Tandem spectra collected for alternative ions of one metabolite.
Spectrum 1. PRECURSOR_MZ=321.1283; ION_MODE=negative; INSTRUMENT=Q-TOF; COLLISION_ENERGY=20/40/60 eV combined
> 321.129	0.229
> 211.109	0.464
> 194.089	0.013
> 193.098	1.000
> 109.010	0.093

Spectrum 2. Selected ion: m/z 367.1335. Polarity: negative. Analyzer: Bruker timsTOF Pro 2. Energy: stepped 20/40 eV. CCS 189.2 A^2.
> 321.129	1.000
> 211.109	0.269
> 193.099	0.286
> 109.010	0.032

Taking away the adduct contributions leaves 322.1356 from 321.1283 as [M-H]-; 322.1353 from 367.1335 as [M+HCOO]-.
Neutral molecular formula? C16H22N2O3S. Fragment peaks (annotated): from the [M+HCOO]- precursor, 321.129 C16H21N2O3S-, 211.109 C10H15N2O3-, 193.099 C10H13N2O2-, 109.010 C6H5S-. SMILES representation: c12ccsc1CCOC2CNC(=O)CCCNC(=O)C1CC1.
